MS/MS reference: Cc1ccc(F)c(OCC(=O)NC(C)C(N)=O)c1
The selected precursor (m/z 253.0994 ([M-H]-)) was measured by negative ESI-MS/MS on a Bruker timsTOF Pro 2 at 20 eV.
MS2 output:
strong (>30%): 196.078 [C10H11FNO2-]
medium (5-30%): 74.025 [C2H4NO2-] 124.057 [C7H7FN-] 148.076 [C9H10NO-] 163.043 175.087 [C10H11N2O-] 195.094 [C10H12FN2O-] 253.101 [C12H14FN2O3-]
Collision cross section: 160.1
